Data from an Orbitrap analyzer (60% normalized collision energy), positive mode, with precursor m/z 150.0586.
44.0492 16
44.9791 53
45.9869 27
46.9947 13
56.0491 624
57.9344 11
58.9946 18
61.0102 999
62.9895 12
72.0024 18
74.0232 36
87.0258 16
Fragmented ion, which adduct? [M+H]+
Monoisotopic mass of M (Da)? 149.0510
Determine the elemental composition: C5H11NO2S
Mass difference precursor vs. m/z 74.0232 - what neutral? C3H8S
Present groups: carboxylic acid; primary amine; thioether
Structure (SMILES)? CSCCC(N)C(=O)O
Name: methionine
Organisms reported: Caenorhabditis elegans, Homo sapiens, Escherichia coli, among others
